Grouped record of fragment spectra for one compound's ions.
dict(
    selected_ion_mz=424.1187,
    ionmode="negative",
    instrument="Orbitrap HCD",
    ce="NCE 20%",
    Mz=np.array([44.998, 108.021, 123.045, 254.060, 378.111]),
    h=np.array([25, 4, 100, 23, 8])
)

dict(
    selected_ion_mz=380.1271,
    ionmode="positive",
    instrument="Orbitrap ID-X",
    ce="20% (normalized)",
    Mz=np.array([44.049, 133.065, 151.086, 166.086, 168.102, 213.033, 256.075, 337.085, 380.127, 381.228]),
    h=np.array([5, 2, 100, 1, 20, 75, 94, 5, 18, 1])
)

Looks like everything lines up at 379.1205 from 424.1187 as [M+HCOO]-; 379.1198 from 380.1271 as [M+H]+ neutral.
Question: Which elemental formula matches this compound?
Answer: C17H21N3O5S
Question: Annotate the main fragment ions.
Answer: from the [M+HCOO]- precursor, 378.111 C17H20N3O5S-, 254.060 C10H12N3O3S-, 123.045 C7H7O2-
Question: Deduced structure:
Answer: COc1ccccc1OCCNS(=O)(=O)c1cc2n(c1)CCCNC2=O
